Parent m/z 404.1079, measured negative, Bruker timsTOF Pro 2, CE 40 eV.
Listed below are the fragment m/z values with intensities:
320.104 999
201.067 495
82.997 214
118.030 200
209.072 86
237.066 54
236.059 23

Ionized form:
[M-H]-
Write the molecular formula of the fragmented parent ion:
C22H18N3O3S-
Peak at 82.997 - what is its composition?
C4H3S-
Loss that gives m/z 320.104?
C4H4S
Molecular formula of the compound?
C22H19N3O3S
Rings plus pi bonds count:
15
Anyone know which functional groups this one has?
amide; benzene ring; thiophene
Structure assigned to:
N-(4-{[3-(cyclopropylcarbamoyl)phenyl]carbamoyl}phenyl)thiophene-2-carboxamide
Predicted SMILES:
O=C(Nc1cccc(C(=O)NC2CC2)c1)c1ccc(NC(=O)c2cccs2)cc1
